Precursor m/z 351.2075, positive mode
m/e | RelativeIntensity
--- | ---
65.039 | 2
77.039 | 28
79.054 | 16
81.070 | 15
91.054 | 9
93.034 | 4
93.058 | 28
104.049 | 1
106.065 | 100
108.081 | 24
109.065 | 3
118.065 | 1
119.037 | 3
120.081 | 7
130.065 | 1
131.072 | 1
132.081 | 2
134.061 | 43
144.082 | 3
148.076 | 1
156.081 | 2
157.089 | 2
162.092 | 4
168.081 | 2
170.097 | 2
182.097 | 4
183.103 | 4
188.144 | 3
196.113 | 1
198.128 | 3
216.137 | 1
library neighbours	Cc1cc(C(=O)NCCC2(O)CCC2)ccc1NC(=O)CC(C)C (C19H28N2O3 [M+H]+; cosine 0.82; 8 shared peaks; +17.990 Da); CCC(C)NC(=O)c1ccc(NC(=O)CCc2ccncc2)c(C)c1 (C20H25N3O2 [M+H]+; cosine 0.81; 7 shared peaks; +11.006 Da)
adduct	[M+H]+
candidate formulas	C22H26N2O2 (+2.3 ppm), C20H31O3P (-2.4 ppm), C18H32ClFO3 (-6.2 ppm), C19H27F5 (-8.8 ppm); 33 CHNOPSFCl formulas within 10 ppm
formula	C22H26N2O2
smiles	C(=O)(C1CCC(C(=O)N(C)c2ccccc2)CC1)N(C)c1ccccc1
instrument	Bruker timsTOF Pro 2
collision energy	60 eV
ccs	191.4
